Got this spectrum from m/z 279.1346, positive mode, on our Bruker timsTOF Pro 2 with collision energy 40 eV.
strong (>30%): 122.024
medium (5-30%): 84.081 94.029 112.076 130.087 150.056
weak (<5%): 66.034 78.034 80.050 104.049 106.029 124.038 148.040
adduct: [M+H]+
formula: C14H18N2O4
smiles: c1(OCC)ncccc1C(=O)N1CCCC(C(=O)O)C1
